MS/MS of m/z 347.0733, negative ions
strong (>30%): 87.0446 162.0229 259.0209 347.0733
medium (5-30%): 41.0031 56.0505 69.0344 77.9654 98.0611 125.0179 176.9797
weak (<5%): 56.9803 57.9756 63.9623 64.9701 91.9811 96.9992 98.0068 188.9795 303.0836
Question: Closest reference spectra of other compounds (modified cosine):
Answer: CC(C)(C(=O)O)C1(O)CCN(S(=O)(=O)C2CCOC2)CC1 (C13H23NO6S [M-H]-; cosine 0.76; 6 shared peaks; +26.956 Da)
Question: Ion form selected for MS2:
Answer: [M-H]-
Question: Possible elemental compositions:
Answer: C8H12F4N6O5 (+0.1 ppm), C22H9FN4 (-1.6 ppm), C13H20N2O5S2 (-2.3 ppm), C8H19Cl2FN8S (-2.5 ppm), C15H15F3O6 (-4.3 ppm); 56 CHNOPSFCl formulas within 5 ppm
Question: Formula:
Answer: C13H20N2O5S2
Question: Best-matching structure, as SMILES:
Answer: C1CC(O)(C(C)(C)C(=O)O)CCN1S(=O)(=O)c1cnc(C)s1
Question: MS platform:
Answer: Orbitrap ID-X, MSn scans merged into one pseudo-MS2
Question: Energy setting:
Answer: stepped or merged NCE 20/30/40/60
